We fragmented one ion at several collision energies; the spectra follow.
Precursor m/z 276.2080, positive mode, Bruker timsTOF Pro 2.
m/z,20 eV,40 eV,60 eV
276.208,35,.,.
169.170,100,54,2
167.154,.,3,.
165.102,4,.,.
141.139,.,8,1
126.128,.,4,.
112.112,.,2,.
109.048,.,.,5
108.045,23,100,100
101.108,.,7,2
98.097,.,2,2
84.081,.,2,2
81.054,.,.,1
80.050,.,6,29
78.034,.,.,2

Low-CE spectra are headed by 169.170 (C10H21N2+); high-CE spectra are headed by 108.045 (C6H6NO+).
Adduct: [M+H]+. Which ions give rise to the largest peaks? 169.170 C10H21N2+; 108.045 C6H6NO+; 80.050 C5H6N+. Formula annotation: C16H25N3O. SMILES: Cc1c[nH]cc1C(=O)N1CCCN(CC2CCC2)CC1.
